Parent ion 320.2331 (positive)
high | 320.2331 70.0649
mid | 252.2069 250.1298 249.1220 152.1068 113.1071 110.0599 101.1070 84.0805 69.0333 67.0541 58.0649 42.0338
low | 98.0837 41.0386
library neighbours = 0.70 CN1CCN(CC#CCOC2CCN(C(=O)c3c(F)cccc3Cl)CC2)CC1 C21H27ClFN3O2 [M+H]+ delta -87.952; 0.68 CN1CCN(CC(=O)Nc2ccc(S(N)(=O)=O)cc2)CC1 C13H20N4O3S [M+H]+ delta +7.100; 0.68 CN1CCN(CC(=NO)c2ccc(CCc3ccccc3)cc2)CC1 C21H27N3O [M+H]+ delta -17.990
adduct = [M+H]+
candidate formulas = C18H29N3O2 (-0.5 ppm), C11H29N9S (-2.6 ppm), C15H30FN3O3 (-4.1 ppm), C11H26FN9O (+4.4 ppm); 5 CHNOPSFCl formulas within 5 ppm
formula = C18H29N3O2
fragments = 152.1068 C9H14NO+, 113.1071 C6H13N2+, 70.0649 C4H8N+
groups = amide, tertiary amine, piperidine, piperazine, alkyne
smiles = CN1CCN(CC#CCOC2CCN(C(=O)C3CC3)CC2)CC1
instrument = Orbitrap ID-X, MSn scans merged into one pseudo-MS2
collision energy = NCE 20/40/45/60 merged
